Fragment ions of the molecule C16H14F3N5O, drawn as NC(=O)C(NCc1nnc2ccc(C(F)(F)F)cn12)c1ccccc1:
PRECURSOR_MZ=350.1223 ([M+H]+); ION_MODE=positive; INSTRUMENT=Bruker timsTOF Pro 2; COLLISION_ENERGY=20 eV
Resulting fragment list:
Strong: [106.0657 163.0871 [C9H11N2O+] 188.0437 [C7H5F3N3+] 200.0438 [C8H5F3N3+] 305.1017 [C15H12F3N4+] 350.1230 [C16H15F3N5O+]]
Medium: [134.0607 [C8H8NO+]]
Weak: [135.0922 [C8H11N2+]]
Ion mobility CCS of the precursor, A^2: 175.3
